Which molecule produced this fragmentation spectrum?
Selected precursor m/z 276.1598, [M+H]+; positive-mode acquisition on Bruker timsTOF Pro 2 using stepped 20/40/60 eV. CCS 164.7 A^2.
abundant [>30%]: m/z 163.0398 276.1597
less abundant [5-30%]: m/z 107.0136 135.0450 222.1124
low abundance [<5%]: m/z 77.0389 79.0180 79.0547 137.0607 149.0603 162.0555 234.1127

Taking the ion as [M+H]+, the neutral mass is 276.1598 - 1.0073 = 275.1525 Da.
Neutral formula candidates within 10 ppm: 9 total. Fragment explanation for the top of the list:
C9H21N7OS -1.1 ppm, 79%
C16H21NO3 +1.4 ppm, 100%
C11H22ClN5O +4.5 ppm, 97%
On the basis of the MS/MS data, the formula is C16H21NO3 (+1.4 ppm; 7 rings and double bonds).
Main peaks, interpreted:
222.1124 C12H16NO3+, loss of C4H6
163.0398 C9H7O3+, loss of C7H15N
162.0555 C9H8NO2+, loss of C7H14O
137.0607 C8H9O2+, loss of C8H13NO
135.0450 C8H7O2+, loss of C8H15NO
107.0136 C6H3O2+, loss of C10H19NO
79.0547 C6H7+, loss of C10H15NO3
77.0389 C6H5+, loss of C10H17NO3; phenyl
Parts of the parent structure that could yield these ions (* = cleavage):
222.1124 *N(CCC)C(=O)c1ccc2c(c1)OCCO2
163.0398 *C(=O)c1ccc2c(c1)OCCO2
137.0607 *c1ccc2c(c1)OCCO2
135.0450 *c1ccc2c(c1)OCCO2
Structure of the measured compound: N-(cyclopropylmethyl)-N-propyl-2,3-dihydro-1,4-benzodioxine-6-carboxamide, C16H21NO3, CCCN(CC1CC1)C(=O)c1ccc2c(c1)OCCO2.
